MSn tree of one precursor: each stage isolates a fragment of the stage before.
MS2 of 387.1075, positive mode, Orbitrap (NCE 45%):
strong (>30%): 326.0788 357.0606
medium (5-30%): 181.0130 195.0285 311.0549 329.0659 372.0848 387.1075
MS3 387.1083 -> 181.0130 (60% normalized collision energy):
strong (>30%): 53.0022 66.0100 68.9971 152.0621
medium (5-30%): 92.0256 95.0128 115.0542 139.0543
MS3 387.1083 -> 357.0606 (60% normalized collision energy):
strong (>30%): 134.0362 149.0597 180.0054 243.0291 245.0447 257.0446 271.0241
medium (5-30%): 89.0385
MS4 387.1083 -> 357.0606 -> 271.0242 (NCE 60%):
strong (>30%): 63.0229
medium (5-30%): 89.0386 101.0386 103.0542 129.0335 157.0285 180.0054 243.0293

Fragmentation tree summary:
C20H19O8+ -(C2H6)-> C18H13O8+
Fragmented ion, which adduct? [M+H]+
MolecularFormula: C20H18O8
Compound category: Phenylpropanoids and polyketides > Isoflavonoids > O-methylated isoflavonoids
Classify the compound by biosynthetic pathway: Shikimates and Phenylpropanoids > Isoflavonoids
Chemical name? Irisflorentin
Deduced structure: COc1cc(-c2coc3cc4c(c(OC)c3c2=O)OCO4)cc(OC)c1OC
